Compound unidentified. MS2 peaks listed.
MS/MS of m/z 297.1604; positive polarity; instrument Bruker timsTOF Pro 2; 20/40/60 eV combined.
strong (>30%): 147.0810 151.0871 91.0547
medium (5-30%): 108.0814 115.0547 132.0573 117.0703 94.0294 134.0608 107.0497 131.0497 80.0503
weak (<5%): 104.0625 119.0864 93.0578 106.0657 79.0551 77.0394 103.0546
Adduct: [M+H]+
Formula: C18H20N2O2
Smiles: COc1cccc2c1CCC2NC(=O)c1cccn1C1CC1
Name: 1-cyclopropyl-N-(4-methoxy-2,3-dihydro-1H-inden-1-yl)-1H-pyrrole-2-carboxamide
